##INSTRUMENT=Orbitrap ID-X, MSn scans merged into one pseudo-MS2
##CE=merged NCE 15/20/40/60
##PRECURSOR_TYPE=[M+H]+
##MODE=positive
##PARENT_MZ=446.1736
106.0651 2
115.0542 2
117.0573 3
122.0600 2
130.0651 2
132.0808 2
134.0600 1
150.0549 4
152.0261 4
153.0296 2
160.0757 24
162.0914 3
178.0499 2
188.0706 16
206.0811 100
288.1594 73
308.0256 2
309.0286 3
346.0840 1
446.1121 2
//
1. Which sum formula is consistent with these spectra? C24H28ClNO5
2. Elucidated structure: COc1cc(C2C(C(=O)OC3CCCCC3)=C(C)NC3=C2C(=O)CCC3)cc(Cl)c1O
3. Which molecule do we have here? cyclohexyl 4-(3-chloro-4-hydroxy-5-methoxyphenyl)-2-methyl-5-oxo-1,4,5,6,7,8-hexahydroquinoline-3-carboxylate
